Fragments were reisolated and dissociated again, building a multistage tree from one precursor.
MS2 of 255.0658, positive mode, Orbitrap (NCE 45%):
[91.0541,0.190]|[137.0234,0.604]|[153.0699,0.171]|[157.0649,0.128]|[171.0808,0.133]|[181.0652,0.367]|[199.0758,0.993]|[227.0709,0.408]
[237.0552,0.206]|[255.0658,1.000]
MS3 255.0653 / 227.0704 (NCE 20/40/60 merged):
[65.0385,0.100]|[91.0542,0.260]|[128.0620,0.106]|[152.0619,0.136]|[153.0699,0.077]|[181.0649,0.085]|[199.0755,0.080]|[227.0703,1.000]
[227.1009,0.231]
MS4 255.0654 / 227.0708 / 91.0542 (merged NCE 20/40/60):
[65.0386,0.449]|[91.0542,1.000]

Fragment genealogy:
C15H11O4+, minus CO gives C14H11O3+
1. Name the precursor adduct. [M+H]+
2. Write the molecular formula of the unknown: C15H10O4
3. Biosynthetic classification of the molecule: Shikimates and Phenylpropanoids > Isoflavonoids > Isoflavones
4. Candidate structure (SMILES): c1cc(O)ccc1-c1coc2cc(O)ccc2c1=O
5. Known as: daidzein
